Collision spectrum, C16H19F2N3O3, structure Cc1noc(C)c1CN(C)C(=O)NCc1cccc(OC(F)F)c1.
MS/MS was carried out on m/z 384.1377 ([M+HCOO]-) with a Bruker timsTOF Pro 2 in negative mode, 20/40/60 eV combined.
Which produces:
122.0620, 48%
179.0816, 10% [C9H11N2O2-]
179.0856, 8%
229.0789, 100% [C10H11F2N2O2-]
338.1320, 71% [C16H18F2N3O3-]
CCS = 185.2
